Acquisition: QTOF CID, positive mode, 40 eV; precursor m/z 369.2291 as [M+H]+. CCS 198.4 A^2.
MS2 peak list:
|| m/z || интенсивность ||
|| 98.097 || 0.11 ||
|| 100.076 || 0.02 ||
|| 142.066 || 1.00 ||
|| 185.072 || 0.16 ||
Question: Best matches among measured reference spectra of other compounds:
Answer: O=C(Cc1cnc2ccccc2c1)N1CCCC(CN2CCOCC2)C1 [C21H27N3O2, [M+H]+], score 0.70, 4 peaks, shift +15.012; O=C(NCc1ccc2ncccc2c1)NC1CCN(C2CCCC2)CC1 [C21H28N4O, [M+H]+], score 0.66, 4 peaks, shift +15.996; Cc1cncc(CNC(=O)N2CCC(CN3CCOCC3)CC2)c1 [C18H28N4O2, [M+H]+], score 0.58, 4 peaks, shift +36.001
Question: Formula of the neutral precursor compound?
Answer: C21H28N4O2
Question: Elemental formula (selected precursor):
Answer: C21H29N4O2+
Question: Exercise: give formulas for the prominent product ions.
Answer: 185.072 C11H9N2O+; 142.066 C10H8N+; 98.097 C6H12N+
Question: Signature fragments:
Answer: 100.076 = methylene-morpholinium
Question: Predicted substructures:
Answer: tertiary amine; urea; benzene ring; pyridine; piperidine; morpholine
Question: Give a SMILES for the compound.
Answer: O=C(NCc1cccc2cccnc12)N1CCC(CN2CCOCC2)CC1
Question: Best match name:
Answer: 4-[(morpholin-4-yl)methyl]-N-[(quinolin-8-yl)methyl]piperidine-1-carboxamide
